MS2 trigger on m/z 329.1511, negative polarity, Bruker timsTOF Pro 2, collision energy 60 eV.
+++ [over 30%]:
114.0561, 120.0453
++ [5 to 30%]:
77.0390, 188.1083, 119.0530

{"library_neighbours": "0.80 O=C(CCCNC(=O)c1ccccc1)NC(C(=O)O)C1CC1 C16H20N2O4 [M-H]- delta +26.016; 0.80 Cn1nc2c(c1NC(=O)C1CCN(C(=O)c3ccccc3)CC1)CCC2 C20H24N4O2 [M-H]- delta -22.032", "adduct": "[M-H]-", "formula": "C18H22N2O4", "fragments": "188.1083 C12H14NO-; 120.0453 C7H6NO-; 114.0561 C5H8NO2-; 77.0390 C6H5-", "smiles": "O=C(NCC1(C(=O)O)CC1)C1CCN(C(=O)c2ccccc2)CC1", "name": "1-{[(1-benzoylpiperidin-4-yl)formamido]methyl}cyclopropane-1-carboxylic acid"}
